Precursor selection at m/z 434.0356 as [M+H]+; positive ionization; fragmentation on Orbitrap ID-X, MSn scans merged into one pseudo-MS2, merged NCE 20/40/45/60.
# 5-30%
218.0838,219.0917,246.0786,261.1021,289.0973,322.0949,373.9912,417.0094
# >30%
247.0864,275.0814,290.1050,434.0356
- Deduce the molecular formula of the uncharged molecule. C18H16IN3O2
- Propose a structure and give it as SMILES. c12cc(I)cc(C)c1ncc(C(N)=O)c2Nc1cccc(OC)c1
